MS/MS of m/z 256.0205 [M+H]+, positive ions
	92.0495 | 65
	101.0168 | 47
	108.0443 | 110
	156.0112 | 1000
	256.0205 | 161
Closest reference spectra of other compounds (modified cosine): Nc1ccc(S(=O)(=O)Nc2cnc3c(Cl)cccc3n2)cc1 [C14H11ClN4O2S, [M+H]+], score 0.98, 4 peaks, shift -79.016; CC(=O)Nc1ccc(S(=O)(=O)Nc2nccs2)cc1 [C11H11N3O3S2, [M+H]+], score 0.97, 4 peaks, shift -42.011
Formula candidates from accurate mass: C8H11ClFNO3S (0.0 ppm), C9H9N3O2S2 (-1.5 ppm), C9H6F5NS (-3.5 ppm), C9H4ClF2N5 (+3.5 ppm), C8H9Cl2F2N3 (-3.7 ppm); 15 CHNOPSFCl formulas within 5 ppm
Formula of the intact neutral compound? C9H9N3O2S2
What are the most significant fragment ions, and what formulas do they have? 156.0112 C6H6NO2S+, 101.0168 C3H5N2S+, 92.0495 C6H6N+
Report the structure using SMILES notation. N(c1nccs1)S(=O)(=O)c1ccc(N)cc1
Compound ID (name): sulfathiazole
Which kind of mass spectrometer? Orbitrap ID-X
CE: 20% (normalized)
